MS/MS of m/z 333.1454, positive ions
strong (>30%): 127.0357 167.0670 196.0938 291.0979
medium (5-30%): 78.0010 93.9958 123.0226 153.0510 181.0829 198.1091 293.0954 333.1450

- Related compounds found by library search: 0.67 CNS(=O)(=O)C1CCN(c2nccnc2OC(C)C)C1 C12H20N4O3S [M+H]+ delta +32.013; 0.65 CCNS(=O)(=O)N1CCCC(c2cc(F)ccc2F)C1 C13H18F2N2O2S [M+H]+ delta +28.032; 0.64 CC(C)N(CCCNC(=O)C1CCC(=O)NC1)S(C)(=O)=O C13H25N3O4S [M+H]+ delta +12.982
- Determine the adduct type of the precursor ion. [M+H]+
- Anyone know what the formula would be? C15H22F2N2O2S
- Peak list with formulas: 291.0979 C12H17F2N2O2S+, 196.0938 C11H12F2N+, 167.0670 C10H9F2+, 127.0357 C7H5F2+, 93.9958 CH4NO2S+
- Structural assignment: C(C)(C)N(C)S(=O)(=O)N1CCCC(c2cc(F)ccc2F)C1
- Instrument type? Bruker timsTOF Pro 2
- Energy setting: stepped 20/40/60 eV
- CCS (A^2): 173.0
